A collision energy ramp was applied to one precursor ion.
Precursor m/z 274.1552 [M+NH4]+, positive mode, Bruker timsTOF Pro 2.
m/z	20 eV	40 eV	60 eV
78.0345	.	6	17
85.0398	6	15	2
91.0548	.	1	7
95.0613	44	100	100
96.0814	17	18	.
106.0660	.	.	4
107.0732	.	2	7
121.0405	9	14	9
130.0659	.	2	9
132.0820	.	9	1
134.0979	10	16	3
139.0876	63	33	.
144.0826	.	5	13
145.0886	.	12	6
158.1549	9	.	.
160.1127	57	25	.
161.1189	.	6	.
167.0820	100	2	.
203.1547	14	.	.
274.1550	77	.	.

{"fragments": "145.0886 C10H11N+, 144.0826 C10H10N+, 134.0979 C9H12N+, 121.0405 C6H5N2O+, 78.0345 C5H4N+", "formula": "C15H16N2O2", "smiles": "Cc1ccc(C)c(NC(=O)COc2ccccn2)c1"}
